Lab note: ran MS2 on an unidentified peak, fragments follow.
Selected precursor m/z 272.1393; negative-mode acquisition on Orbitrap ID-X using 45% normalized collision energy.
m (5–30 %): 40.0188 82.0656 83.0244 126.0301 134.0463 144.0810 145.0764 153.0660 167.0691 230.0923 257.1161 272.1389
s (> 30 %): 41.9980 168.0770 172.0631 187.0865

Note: [M-H]- assumed; M = 272.1393 + 1.0073 = 273.1466 Da.
Filtering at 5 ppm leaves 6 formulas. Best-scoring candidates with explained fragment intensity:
C10H19F4N3O +0.6 ppm, 32%
C8H16FN9O +1.4 ppm, 67%
C15H19N3O2 -4.2 ppm, 97%
C13H18F3N3 +4.7 ppm, 17%
On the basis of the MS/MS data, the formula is C15H19N3O2 (-4.2 ppm; 8 rings and double bonds).
Working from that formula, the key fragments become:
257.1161 C14H15N3O2-, loss of a methyl radical (CH3)
230.0923 C12H12N3O2-, loss of propene (C3H6)
168.0770 C7H10N3O2-, loss of C8H8
167.0691 C7H9N3O2-, loss of C8H9
153.0660 C7H9N2O2-, loss of C8H9N
126.0301 C4H4N3O2-, loss of C11H14
83.0244 C3H3N2O-, loss of C12H15NO
41.9980 CNO-, loss of C14H18N2O; cyanate
40.0188 C2H2N-, loss of C13H16N2O2
Suggested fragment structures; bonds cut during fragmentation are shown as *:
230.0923 *n1c(=O)cc(NC(C)c2ccccc2)[nH]c1=O
168.0770 *Nc1cc(=O)n(C(C)C)c(=O)[nH]1
167.0691 *Nc1cc(=O)n(C(C)C)c(=O)[nH]1
153.0660 *c1cc(=O)n(C(C)C)c(=O)[nH]1
What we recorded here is Mavacamten, with formula C15H19N3O2 and SMILES CC(Nc1cc(=O)n(C(C)C)c(=O)[nH]1)c1ccccc1.
